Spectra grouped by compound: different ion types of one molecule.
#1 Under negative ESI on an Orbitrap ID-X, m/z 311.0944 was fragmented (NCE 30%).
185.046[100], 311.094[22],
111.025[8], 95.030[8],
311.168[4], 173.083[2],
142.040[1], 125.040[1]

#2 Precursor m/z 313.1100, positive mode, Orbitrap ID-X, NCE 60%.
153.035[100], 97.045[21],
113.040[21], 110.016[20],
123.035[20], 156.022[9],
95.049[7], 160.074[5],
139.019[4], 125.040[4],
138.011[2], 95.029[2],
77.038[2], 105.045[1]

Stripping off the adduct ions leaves 312.1017 from 311.0944 as [M-H]-, 312.1027 from 313.1100 as [M+H]+.
formula	C16H13FN4O2
fragments	from the [M-H]- precursor, 185.046 C9H5N4O-, 111.025 C6H4FO-, 95.030 C6H4F-
smiles	c1n[nH]c(-c2cccc(NC(=O)c3cc(F)ccc3OC)c2)n1
